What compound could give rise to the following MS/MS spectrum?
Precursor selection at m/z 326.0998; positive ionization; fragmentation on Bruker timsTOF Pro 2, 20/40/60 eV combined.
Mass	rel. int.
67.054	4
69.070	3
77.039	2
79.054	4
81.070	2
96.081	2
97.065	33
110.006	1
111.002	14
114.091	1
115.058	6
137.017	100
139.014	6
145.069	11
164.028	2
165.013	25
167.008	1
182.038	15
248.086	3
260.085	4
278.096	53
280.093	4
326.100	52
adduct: [M+H]+
formula: C14H19N3O2S2
smiles: CSC1(CNC(=O)Cc2cn3ccsc3n2)CCOCC1
name: 2-{imidazo[2,1-b][1,3]thiazol-6-yl}-N-{[4-(methylsulfanyl)oxan-4-yl]methyl}acetamide
